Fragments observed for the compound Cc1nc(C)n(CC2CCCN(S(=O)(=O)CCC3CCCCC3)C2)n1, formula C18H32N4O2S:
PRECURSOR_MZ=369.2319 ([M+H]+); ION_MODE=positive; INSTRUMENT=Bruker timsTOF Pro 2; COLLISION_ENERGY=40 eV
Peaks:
strong (>30%): 369.232 162.059 98.097 98.072
medium (5-30%): 272.168 218.121 195.161 111.117 109.102 97.089 96.081 83.086 69.071
weak (<5%): 144.048 112.087 111.079 82.066
CCS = 193.4
